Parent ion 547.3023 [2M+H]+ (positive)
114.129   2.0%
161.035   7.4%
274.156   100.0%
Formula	C15H19N3O2
Precursor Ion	C30H39N6O4+
Smiles	CC1CC(C)CN(C(=O)c2cc(-c3ccco3)[nH]n2)C1
Instrument	Bruker timsTOF Pro 2
Collision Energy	40 eV
Ccs	240.9
